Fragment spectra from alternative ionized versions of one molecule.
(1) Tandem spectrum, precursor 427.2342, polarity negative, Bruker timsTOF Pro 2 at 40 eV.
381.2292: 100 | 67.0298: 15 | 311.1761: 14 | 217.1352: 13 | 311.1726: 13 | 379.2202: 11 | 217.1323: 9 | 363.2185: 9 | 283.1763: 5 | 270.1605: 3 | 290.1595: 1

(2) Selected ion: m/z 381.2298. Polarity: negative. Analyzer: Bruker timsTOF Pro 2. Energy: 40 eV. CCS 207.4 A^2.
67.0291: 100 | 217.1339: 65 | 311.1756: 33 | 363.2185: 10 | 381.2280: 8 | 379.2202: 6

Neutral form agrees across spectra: 382.2360 from 427.2342 as [M+HCOO]-; 382.2371 from 381.2298 as [M-H]-.
Q: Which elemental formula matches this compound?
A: C22H30N4O2
Q: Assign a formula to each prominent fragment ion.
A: from the [M+HCOO]- precursor, 381.2292 C22H29N4O2-, 363.2185 C22H27N4O-, 217.1352 C13H17N2O-, 67.0298 C3H3N2-
Q: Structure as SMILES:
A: O=C(NC1CC(Cn2cccn2)CC1O)C1CCN(Cc2ccccc2)CC1
